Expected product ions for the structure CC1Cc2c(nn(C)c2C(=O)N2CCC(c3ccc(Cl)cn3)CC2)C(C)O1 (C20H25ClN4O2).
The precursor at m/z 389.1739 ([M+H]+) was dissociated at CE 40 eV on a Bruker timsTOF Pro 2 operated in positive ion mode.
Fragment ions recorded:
80.0498  4, 94.0656  5, 121.0767  39, 149.0717  100, 151.0856  6, 180.0586  8, 193.0982  55, 223.0640  6
Collision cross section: 202.1
